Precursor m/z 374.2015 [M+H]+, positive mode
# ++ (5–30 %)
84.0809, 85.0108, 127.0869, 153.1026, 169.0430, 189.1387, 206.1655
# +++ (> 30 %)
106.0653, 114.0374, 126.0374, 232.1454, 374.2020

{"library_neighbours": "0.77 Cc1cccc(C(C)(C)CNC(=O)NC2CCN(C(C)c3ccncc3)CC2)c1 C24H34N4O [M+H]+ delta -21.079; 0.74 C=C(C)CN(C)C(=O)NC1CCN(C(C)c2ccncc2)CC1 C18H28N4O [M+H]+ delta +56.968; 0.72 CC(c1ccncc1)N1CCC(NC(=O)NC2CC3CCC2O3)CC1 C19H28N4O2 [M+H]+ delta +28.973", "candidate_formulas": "C14H31NO10 (-1.5 ppm), C19H27N5OS (+1.6 ppm), C15H32FNO6S (+2.1 ppm), C13H32ClN5O3S (+7.5 ppm), C11H28FN7O4S (+9.3 ppm); 51 CHNOPSFCl formulas within 10 ppm", "formula": "C19H27N5OS", "smiles": "c1cc(C(C)N2CCC(NC(=O)NCc3sc(C)nc3C)CC2)ccn1", "instrument": "Bruker timsTOF Pro 2", "collision_energy": "stepped 20/40/60 eV", "ccs": "191.5"}
